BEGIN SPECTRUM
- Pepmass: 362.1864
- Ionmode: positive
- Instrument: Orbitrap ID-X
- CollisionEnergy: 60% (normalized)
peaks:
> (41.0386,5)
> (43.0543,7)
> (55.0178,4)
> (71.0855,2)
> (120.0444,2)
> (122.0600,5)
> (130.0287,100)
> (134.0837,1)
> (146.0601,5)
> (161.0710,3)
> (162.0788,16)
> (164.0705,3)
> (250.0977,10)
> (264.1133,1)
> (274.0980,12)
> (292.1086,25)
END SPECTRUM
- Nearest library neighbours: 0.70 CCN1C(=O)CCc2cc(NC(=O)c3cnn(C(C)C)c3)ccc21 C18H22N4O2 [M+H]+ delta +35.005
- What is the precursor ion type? [M+H]+
- Formula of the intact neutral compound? C22H23N3O2
- Groups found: amide; lactam; nitrile; benzene ring
- What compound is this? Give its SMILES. CC(C)CCN1C(=O)CCc2cc(NC(=O)c3ccc(C#N)cc3)ccc21
